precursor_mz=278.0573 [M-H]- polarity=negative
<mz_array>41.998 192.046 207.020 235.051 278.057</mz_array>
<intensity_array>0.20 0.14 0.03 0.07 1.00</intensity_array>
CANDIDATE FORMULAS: C7H11ClFN7O2 (-0.4 ppm), C15H9N3O3 (+0.7 ppm), C10H12F3N3OS (-2.7 ppm), C12H10FN3O4 (-3.4 ppm); 16 CHNOPSFCl formulas within 5 ppm
FORMULA: C12H10FN3O4
FRAGMENTS: 235.051 C11H8FN2O3-, 192.046 C10H7FNO2-, 41.998 CNO-
NEUTRAL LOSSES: CHNO (isocyanic acid) to 235.051
CLASS: Organoheterocyclic compounds > Azolidines > Imidazolidines
SMILES: NC(=O)C1CC2(NC(=O)NC2=O)c2cc(F)ccc2O1
NAME: Fidarestat
INSTRUMENT: Orbitrap ID-X
COLLISION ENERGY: NCE 20%
